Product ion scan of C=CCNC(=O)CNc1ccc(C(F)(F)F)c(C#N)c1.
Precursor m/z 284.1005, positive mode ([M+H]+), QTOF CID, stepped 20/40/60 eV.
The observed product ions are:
125.0202	317
132.0249	140
152.0312	999
159.0360	357
179.0422	972
196.0876	621
199.0485	652
216.0937	138
